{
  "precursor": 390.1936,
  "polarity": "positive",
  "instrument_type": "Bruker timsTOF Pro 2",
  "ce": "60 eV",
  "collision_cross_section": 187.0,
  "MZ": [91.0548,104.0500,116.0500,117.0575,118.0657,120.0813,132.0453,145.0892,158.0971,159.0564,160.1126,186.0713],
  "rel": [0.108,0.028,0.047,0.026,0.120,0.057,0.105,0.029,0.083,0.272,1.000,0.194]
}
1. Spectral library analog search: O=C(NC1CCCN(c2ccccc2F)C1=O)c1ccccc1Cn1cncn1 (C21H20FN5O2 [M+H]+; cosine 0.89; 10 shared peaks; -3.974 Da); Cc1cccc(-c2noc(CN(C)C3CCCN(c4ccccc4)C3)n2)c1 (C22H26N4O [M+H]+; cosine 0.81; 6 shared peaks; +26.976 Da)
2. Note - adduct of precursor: [M+H]+
3. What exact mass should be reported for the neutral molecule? 389.1852
4. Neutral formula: C22H23N5O2
5. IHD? 14
6. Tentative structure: Cc1ccc(N2CCCC(NC(=O)c3ccccc3Cn3cncn3)C2=O)cc1
